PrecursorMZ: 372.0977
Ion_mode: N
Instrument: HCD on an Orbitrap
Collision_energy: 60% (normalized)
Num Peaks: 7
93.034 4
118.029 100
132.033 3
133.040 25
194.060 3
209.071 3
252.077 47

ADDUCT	[M-H]-
NEUTRAL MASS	373.1063
CANDIDATE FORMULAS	C12H21ClFN3O7 (-0.6 ppm), C14H17F6N3S (+0.6 ppm), C10H17F2N5O8 (+1.2 ppm), C20H18F2NO2P (+1.8 ppm), C21H15N3O4 (-3.4 ppm); 62 CHNOPSFCl formulas within 5 ppm
FORMULA	C21H15N3O4
FRAGMENTS	252.077 C14H10N3O2-; 93.034 C6H5O-
GROUPS	carboxylic acid, phenol, benzene ring
SMILES	O=C(O)c1ccc(-n2nc(-c3ccccc3O)nc2-c2ccccc2O)cc1
NAME	Deferasirox
